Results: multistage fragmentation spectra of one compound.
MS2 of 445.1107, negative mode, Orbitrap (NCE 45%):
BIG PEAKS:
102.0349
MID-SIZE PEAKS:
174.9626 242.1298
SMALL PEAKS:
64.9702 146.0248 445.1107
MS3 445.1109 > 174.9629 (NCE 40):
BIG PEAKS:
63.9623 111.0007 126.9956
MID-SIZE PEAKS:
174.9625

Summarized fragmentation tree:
C21H22ClN4O3S- -(C15H18N4O)-> C6H4ClO2S-
Q: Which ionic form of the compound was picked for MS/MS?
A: [M-H]-
Q: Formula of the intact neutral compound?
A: C21H23ClN4O3S
Q: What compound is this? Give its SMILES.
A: O=c1c2ccccc2c(CNS(=O)(=O)c2cccc(Cl)c2)nn1CCN1CCCC1
